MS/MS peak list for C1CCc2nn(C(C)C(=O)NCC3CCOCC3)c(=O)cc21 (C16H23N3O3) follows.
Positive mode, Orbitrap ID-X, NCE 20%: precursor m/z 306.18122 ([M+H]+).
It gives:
# mass, Height, Ion
99.00633, 7, 
126.09121, 3, C7H12NO+
163.08666, 21, C9H11N2O+
191.08154, 100, C10H11N2O2+
